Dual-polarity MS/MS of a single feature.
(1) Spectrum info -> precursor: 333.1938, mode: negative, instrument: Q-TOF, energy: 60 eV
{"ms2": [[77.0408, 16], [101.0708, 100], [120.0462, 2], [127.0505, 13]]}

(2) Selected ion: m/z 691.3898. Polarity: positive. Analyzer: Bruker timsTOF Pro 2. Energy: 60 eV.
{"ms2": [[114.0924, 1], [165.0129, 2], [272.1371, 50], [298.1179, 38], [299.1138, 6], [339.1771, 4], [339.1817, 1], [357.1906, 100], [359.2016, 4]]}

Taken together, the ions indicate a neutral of 334.2011 from 333.1938 as [M-H]-; 334.2003 from 691.3898 as [2M+Na]+.
Provide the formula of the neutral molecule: C17H26N4O3. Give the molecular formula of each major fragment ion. from the [2M+Na]+ precursor, 357.1906 C17H26N4NaO3+; 272.1371 C13H19N3NaO2+. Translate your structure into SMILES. C(=O)(NCCNC(=O)C(C)(C)NC(=O)NCCC)c1ccccc1. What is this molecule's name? 2-methyl-N-[2-(phenylformamido)ethyl]-2-[(propylcarbamoyl)amino]propanamide.
